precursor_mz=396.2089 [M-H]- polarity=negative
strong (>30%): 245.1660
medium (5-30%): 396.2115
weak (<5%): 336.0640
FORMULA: C23H28FN3O2
FRAGMENTS: 245.1660 C15H21N2O-
RDBE: 11
NAME: N1-(3-FLUORO-4-METHYLPHENYL)-4-METHYL-N4-[(4-METHYLPHENYL)METHYL]PIPERIDINE-1,4-DICARBOXAMIDE
SMILES: Cc1ccc(CNC(=O)C2(C)CCN(C(=O)Nc3ccc(C)c(F)c3)CC2)cc1
INSTRUMENT: Orbitrap ID-X
COLLISION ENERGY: NCE 15
